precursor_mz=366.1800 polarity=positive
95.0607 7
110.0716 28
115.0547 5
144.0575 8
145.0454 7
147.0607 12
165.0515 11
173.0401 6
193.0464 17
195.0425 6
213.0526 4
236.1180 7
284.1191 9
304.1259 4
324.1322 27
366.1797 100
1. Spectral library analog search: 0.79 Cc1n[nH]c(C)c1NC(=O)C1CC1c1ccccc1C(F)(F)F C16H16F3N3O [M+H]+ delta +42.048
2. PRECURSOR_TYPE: [M+H]+
3. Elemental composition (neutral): C19H22F3N3O
4. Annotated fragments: 324.1322 C16H17F3N3O+; 193.0464 C11H7F2O+; 165.0515 C10H7F2+; 147.0607 C10H8F+; 110.0716 C5H8N3+
5. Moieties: amide, benzene ring, pyrazole, trifluoromethyl
6. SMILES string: Cc1nn(C(C)C)c(C)c1NC(=O)C1CC1c1ccccc1C(F)(F)F
7. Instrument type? Bruker timsTOF Pro 2
8. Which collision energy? 20/40/60 eV combined
9. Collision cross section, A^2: 186.4
